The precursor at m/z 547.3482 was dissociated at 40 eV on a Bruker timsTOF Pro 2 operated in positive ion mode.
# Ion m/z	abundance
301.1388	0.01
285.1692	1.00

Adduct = [2M+Na]+
Neutral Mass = 262.1794
Formula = C14H22N4O
